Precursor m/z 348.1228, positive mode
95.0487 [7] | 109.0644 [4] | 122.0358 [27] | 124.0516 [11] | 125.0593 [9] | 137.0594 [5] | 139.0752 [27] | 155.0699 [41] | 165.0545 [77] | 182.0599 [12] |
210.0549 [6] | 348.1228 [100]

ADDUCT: [M+H]+
NEUTRAL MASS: 347.1158
FORMULA: C21H17NO4
FRAGMENTS: 165.0545 C9H9O3+; 139.0752 C8H11O2+; 122.0358 C7H6O2+
GROUPS: amide; methoxy; benzene ring; furan
SMILES: COc1cc(OC)cc(C(=O)Nc2ccc3c(c2)oc2ccccc23)c1
NAME: N-dibenzofuran-3-yl-3,5-dimethoxybenzamide
INSTRUMENT: Orbitrap ID-X
COLLISION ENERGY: NCE 20/30/45/60 merged
